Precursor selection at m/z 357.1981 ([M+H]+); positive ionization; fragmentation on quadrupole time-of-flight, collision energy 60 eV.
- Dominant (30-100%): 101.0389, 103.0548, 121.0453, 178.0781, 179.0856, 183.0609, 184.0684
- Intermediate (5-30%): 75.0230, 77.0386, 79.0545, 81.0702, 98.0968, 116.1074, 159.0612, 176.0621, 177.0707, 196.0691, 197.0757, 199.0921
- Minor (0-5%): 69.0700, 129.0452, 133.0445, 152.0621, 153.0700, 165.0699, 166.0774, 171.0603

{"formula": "C21H25FN2O2", "smiles": "C1CN(C(=O)NC(Cc2ccccc2)c2ccccc2F)CCC1CO"}
